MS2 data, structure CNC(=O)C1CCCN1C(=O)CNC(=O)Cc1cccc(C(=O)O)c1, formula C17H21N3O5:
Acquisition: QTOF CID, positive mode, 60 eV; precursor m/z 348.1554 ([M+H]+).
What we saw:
strong (>30%): 70.0658 [C4H8N+] 135.0454 [C8H7O2+]
medium (5-30%): 77.0390 [C6H5+] 91.0556 [C7H7+] 129.1035 [C6H13N2O+]
weak (<5%): 79.0537 [C6H7+] 89.0386 [C7H5+] 100.0387 [C4H6NO2+] 107.0506 [C7H7O+] 111.0932 [C6H11N2+] 187.0845
CCS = 176.7
